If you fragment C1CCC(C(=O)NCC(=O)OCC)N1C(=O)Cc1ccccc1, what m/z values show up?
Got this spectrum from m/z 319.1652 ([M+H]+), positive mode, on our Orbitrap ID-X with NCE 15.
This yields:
# Minor (0-5%)
201.124
# Dominant (30-100%)
70.065; 188.107; 216.102
